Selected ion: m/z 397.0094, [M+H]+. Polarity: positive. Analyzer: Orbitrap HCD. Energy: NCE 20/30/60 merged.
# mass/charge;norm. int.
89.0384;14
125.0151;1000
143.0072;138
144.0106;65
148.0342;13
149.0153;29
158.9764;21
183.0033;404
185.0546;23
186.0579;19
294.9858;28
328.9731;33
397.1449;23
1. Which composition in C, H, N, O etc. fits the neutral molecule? C18H15Cl3N2S
2. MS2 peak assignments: 328.9731 C15H12Cl3S+, 183.0033 C9H8ClS+, 125.0151 C7H6Cl+
3. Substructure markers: 125.0151 = chlorobenzyl
4. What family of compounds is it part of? Benzene and substituted derivatives / Halobenzenes
5. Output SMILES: Clc1ccc(CSC(Cn2ccnc2)c2ccc(Cl)cc2Cl)cc1
